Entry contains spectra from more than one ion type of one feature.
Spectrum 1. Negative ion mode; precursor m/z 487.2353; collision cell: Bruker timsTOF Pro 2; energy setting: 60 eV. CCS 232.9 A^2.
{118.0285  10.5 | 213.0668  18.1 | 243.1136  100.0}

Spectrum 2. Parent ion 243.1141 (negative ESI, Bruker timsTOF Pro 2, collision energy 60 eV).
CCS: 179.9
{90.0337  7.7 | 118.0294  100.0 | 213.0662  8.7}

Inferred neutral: 244.1213 from 487.2353 as [2M-H]-, 244.1214 from 243.1141 as [M-H]-
FORMULA	C14H16N2O2
FRAGMENTS	from the [M-H]- precursor, 213.0662 C12H9N2O2-; 118.0294 C7H4NO-
SMILES	CCC(C)c1cc(=O)[nH]c(-c2cccc(O)c2)n1
